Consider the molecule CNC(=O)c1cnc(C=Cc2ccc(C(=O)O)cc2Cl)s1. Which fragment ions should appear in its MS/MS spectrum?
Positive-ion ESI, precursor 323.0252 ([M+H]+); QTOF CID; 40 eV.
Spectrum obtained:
**abundant (over 30%)** 230.028 [C12H8NO2S+]
**less abundant (5 to 30%)** 186.038 [C11H8NS+], 266.004 [C12H9ClNO2S+], 184.022 [C11H6NS+], 219.998 [C11H7ClNS+]
**low abundance (up to 5%)** 192.988, 323.025 [C14H12ClN2O3S+], 287.050 [C14H11N2O3S+], 128.050, 247.993 [C12H7ClNOS+], 204.022, 158.019
Ion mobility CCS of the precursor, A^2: 179.5
